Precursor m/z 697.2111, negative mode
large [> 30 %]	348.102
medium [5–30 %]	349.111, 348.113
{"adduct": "[2M-H]-", "neutral_mass": "349.1096", "formula": "C16H19N3O4S", "instrument": "Bruker timsTOF Pro 2", "collision_energy": "20 eV", "ccs": "241.6"}
